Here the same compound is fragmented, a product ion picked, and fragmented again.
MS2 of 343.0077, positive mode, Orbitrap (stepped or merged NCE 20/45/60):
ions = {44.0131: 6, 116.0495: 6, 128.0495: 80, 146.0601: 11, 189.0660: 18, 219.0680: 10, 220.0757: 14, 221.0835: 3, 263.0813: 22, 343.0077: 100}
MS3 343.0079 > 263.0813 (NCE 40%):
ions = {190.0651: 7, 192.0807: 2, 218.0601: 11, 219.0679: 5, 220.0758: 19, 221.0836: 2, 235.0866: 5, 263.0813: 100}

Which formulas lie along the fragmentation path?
C16H12BrN2O2+ -(BrH)-> C16H11N2O2+
1. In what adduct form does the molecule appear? [M+H]+
2. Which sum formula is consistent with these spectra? C16H11BrN2O2
3. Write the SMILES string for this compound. NC(=O)c1cc(Oc2ccc(Br)cc2)nc2ccccc12
